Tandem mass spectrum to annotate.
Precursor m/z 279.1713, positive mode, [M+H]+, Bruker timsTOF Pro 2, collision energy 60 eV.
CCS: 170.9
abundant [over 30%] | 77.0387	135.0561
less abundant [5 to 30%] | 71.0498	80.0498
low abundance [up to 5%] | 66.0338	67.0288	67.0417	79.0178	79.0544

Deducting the [M+H]+ adduct from the precursor gives 279.1713 - 1.0073 = 278.1640 Da.
Exam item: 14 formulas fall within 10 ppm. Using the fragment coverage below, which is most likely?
C15H22N2O3 +3.5 ppm, 100%
C13H19FN6 -5.4 ppm, 58%
C8H19FN8O2 +9.1 ppm, 54%
The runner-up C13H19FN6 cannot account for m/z 135.0561, which C15H22N2O3 explains as C7H7N2O+.
Best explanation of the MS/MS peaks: C15H22N2O3 (+3.5 ppm, RDBE 6).
Which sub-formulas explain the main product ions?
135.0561 C7H7N2O+, loss of C8H16O2
71.0498 C4H7O+, loss of C11H16N2O2
For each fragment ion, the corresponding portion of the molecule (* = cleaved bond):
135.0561 *C(=O)c1cc(C2CC2)n(*)n1
71.0498 *C1CCOC1
It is (3S)-oxolan-3-yl 1-tert-butyl-5-cyclopropyl-1H-pyrazole-3-carboxylate, C15H22N2O3; SMILES string CC(C)(C)n1nc(C(=O)OC2CCOC2)cc1C1CC1.
